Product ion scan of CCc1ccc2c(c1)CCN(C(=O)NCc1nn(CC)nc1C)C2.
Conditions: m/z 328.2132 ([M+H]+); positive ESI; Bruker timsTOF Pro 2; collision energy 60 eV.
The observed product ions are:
91.055:173[C7H7+] 96.056:481[C4H6N3+] 105.070:428[C8H9+] 115.055:557[C9H7+] 117.069:401[C9H9+] 124.087:245[C6H10N3+] 128.062:133[C10H8+] 129.070:147[C10H9+] 130.073:400 133.089:120[C9H11N+] 133.102:142[C10H13+] 142.066:999[C10H8N+] 158.061:109[C10H8NO+] 159.068:216 160.076:203[C10H10NO+] 170.097:136[C12H12N+]
